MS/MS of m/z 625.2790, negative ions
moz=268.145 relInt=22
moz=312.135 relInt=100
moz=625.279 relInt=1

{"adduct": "[2M-H]-", "formula": "C17H19N3O3", "fragments": "312.135 C17H18N3O3-; 268.145 C16H18N3O-", "smiles": "O=C(O)Cc1cccc(NC(=O)c2ccnn2CC2CCC2)c1", "instrument": "Bruker timsTOF Pro 2", "collision_energy": "20 eV", "ccs": "243.4"}
